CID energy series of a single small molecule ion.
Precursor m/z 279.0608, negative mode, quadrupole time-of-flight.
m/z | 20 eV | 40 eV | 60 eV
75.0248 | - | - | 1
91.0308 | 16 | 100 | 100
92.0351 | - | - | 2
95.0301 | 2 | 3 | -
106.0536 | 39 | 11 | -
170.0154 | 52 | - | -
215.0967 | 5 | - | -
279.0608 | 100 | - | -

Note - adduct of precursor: [M-H]-
Annotate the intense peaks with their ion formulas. 170.0154 C6H6N2O2S-; 106.0536 C6H6N2-
Write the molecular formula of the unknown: C13H13FN2O2S
SMILES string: Cc1cccc(NS(=O)(=O)Cc2cccc(F)c2)n1
